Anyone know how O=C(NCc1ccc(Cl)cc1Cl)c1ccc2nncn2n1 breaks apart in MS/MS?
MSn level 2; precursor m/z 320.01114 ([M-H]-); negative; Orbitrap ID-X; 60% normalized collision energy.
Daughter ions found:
(40.01872 : 3); (50.00303 : 12); (64.01861 : 7); (91.02943 : 9); (92.02470 : 16); (119.03551 : 100)
